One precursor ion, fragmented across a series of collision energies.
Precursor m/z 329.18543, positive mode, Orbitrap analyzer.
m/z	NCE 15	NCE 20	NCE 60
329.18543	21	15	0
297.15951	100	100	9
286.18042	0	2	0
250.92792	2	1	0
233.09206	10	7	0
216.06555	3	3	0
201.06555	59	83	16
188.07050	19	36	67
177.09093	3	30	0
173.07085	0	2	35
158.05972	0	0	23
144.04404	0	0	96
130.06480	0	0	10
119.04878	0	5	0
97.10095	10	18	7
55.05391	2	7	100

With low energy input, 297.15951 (C18H21N2O2+) is the prominent product ion; with high energy input, 55.05391 (C4H7+) is.
ADDUCT	[M+H]+
FORMULA	C19H24N2O3
SMILES	COC(=O)c1cn(CC(=O)NC2CCCCCC2)c2ccccc12
